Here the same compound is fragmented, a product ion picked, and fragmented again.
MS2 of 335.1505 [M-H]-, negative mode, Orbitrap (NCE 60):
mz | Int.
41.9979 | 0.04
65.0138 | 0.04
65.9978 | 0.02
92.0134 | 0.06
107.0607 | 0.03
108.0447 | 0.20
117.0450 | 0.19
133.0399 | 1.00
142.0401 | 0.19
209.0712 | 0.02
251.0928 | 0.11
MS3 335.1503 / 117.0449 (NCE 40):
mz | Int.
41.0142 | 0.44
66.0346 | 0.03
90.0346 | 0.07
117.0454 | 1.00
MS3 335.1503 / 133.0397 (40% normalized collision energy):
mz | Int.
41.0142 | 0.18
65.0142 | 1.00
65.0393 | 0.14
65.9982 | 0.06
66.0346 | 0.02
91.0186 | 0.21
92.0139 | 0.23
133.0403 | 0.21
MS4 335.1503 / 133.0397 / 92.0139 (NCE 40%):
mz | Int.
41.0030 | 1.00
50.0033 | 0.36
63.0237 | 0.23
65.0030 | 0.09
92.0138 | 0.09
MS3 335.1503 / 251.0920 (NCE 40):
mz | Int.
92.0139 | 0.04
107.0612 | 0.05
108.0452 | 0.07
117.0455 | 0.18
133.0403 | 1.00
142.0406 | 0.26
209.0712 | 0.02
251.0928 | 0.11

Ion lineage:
C19H19N4O2-, minus C5H8O gives C14H11N4O-
1. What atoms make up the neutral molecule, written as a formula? C19H20N4O2
2. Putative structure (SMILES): Oc1cccc(Nc2nc(NCC3CCCO3)c3ccccc3n2)c1
3. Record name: GNF-Pf-2034
